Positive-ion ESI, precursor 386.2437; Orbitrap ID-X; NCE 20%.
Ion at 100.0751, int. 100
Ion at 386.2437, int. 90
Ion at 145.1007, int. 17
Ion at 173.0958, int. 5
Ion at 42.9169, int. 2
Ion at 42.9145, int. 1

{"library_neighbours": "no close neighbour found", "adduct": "[M+H]+", "formula": "C22H31N3O3", "fragments": "173.0958 C12H13O+, 145.1007 C11H13+, 100.0751 C5H10NO+", "rdbe": "9", "smiles": "Cc1cc(C)cc(C2(C(=O)N3CCN(C(=O)CN4CCOCC4)CC3)CC2)c1"}
